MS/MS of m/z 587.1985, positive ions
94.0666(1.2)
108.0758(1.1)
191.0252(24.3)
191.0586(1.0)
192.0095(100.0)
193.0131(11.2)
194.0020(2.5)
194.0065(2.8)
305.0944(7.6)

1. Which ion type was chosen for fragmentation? [2M+Na]+
2. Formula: C13H18N2O3S
3. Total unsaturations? 6
4. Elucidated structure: CCCC(C)(NC(=O)c1csc(C2CC2)n1)C(=O)O
5. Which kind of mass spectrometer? Bruker timsTOF Pro 2
6. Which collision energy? 60 eV
7. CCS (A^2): 248.5
